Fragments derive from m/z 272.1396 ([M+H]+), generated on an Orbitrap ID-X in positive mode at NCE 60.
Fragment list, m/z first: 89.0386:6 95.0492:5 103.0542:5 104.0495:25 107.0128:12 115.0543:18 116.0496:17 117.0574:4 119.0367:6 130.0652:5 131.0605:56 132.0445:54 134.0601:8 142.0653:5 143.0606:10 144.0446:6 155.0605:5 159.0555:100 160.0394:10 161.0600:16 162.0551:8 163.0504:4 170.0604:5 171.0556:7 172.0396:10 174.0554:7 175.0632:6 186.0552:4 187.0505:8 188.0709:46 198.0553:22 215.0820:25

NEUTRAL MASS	271.1321
PRECURSOR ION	C15H18N3O2+
FORMULA	C15H17N3O2
SMILES	c1cc2c(cc1-c1[nH]ncc1CNC1CC1)OCCO2
